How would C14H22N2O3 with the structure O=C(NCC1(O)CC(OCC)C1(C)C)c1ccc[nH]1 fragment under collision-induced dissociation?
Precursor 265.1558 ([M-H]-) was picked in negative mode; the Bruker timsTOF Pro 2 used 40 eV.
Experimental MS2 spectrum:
big peaks, >30%: m/z 105.0455 121.0407 149.0356
mid-size peaks, 5-30%: m/z 66.0347 81.9932 91.0302 93.0216 109.0405 123.0562 124.0769 126.0917 148.0272 150.0436 152.0725 173.0721 219.1111
CCS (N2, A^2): 169.3
